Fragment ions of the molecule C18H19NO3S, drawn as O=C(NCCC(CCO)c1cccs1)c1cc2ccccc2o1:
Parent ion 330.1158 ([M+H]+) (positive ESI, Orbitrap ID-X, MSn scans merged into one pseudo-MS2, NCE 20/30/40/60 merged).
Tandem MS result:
**dominant (over 30%)** 89.0384 [C7H5+], 145.0283 [C9H5O2+], 151.0575 [C9H11S+]
**intermediate (5 to 30%)** 97.0105 [C5H5S+], 63.0228, 330.1160 [C18H20NO3S+], 123.0261 [C7H7S+], 117.0698, 174.0551 [C10H8NO2+], 91.0541 [C7H7+], 149.0418 [C9H9S+], 58.9949, 149.0232, 79.0541, 105.0697, 44.9793, 115.0541, 65.0385 [C5H5+], 111.0262 [C6H7S+], 135.0263 [C8H7S+]
